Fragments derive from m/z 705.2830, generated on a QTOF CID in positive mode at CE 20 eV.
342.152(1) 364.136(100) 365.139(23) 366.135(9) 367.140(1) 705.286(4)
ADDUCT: [2M+Na]+
FORMULA: C17H24FNO3S
